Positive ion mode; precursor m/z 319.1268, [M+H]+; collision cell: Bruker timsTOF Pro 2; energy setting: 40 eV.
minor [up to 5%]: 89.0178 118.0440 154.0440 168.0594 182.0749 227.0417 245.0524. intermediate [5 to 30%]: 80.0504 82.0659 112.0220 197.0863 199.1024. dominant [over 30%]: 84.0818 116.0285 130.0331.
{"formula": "C12H22N4O2S2", "precursor_ion": "C12H23N4O2S2+", "fragments": "130.0331 C5H8NOS+; 116.0285 C3H6N3S+; 84.0818 C5H10N+", "name": "N-(3-methyl-1,2,4-thiadiazol-5-yl)-1-(2-methylpropane-2-sulfonyl)piperidin-4-amine", "smiles": "c1(C)nsc(NC2CCN(S(=O)(=O)C(C)(C)C)CC2)n1"}
